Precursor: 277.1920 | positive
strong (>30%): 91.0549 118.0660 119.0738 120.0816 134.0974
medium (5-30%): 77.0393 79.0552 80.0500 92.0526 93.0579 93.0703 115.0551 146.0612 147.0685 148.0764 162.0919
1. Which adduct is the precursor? [M+H]+
2. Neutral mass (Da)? 276.1838
3. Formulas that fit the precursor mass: C9H24N8S (+0.9 ppm), C16H24N2O2 (+3.4 ppm), C13H28N2O2S (-8.8 ppm); 9 CHNOPSFCl formulas within 10 ppm
4. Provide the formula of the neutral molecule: C16H24N2O2
5. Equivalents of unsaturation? 6
6. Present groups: amide, pyridine
7. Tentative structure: c1cc(C(=O)N(C)CC2CCOC2)c(C)nc1C(C)C
8. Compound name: N,2-dimethyl-N-[(oxolan-3-yl)methyl]-6-(propan-2-yl)pyridine-3-carboxamide
9. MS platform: Bruker timsTOF Pro 2
10. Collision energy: 60 eV
